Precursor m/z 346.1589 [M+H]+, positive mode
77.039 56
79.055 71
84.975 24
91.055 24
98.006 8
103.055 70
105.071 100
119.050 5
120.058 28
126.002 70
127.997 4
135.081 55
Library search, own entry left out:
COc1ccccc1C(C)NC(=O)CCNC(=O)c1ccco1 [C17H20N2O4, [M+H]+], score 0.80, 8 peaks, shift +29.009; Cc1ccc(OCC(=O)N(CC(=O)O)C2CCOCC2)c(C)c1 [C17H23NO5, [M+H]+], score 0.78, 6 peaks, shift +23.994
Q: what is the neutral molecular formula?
C18H23N3O2S
Main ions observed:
126.002 C5H4NOS+, 105.071 C8H9+, 79.055 C6H7+
Q: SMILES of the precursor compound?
COc1ccc(CCN2CCN(C(=O)c3csnc3C)CC2)cc1
MS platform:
Bruker timsTOF Pro 2
Energy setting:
60 eV
Collision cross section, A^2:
186.4
